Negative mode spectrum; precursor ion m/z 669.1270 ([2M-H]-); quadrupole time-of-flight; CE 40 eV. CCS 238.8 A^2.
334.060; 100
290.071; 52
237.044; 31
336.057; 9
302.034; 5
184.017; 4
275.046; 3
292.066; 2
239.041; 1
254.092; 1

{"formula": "C15H14ClN3O4", "fragments": "334.060 C15H13ClN3O4-, 302.034 C14H9ClN3O3-, 184.017 C8H7ClNO2-", "groups": "ester, amide, phenol, methoxy, benzene ring, pyrazole, aryl chloride", "smiles": "COC(=O)c1n[nH]c2c1CN(C(=O)c1cc(O)ccc1Cl)CC2"}
